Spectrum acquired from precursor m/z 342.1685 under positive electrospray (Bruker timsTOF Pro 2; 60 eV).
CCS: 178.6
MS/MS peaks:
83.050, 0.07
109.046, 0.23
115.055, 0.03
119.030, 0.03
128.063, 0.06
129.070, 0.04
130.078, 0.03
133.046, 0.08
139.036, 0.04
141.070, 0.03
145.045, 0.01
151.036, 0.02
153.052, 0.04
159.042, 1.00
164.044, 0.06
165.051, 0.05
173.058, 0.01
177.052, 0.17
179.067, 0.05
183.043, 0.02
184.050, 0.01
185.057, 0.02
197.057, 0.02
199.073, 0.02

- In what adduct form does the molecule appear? [M+H]+
- What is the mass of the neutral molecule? 341.1603
- What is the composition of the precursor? C18H23F3NO2+
- Can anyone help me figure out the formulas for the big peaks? 165.051 C10H7F2+, 159.042 C8H6F3+, 153.052 C9H7F2+, 83.050 C5H7O+
- Give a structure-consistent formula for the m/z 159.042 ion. C8H6F3+
- Neutral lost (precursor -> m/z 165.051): C8H16FNO2
- Give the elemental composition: C18H22F3NO2
- RDBE: 7
- Identify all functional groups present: amide, benzene ring, trifluoromethyl
- Report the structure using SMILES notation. CC1CC1C(=O)NC(c1cccc(C(F)(F)F)c1)C1CCOCC1
